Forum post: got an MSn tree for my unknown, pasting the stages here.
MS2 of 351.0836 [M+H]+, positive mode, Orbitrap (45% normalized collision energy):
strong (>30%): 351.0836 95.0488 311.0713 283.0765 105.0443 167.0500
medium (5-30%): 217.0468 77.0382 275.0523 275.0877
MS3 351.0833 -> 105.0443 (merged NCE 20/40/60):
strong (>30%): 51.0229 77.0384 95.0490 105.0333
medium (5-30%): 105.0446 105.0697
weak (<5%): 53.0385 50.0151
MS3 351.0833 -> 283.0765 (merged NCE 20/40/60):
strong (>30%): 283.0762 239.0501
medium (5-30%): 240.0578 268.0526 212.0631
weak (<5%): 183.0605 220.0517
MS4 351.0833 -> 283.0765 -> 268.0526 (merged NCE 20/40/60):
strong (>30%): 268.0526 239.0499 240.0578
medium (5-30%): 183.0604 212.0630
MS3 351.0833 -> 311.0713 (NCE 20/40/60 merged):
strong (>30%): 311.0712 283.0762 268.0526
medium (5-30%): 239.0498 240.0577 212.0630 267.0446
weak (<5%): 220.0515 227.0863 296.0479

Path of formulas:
C18H14F3O4+ -(CH2F2O)-> C17H12FO3+ -(CH3)-> C16H9FO3+
C18H14F3O4+ -(F2H2)-> C18H12FO4+
formula	C18H13F3O4
smiles	COc1cc(C)c2c(=O)c(Oc3ccccc3)c(C(F)(F)F)oc2c1
